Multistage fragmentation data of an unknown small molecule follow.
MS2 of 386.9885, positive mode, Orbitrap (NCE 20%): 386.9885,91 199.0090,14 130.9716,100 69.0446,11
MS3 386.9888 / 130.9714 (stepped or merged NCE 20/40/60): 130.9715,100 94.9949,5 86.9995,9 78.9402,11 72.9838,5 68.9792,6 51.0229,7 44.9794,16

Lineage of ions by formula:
C16H14Cl3N2OS+, minus C11H10Cl2N2O gives C5H4ClS+
1. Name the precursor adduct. [M+H]+
2. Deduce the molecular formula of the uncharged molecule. C16H13Cl3N2OS
3. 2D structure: Clc1ccc(C(Cn2ccnc2)OCc2ccsc2Cl)c(Cl)c1
4. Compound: Tioconazole
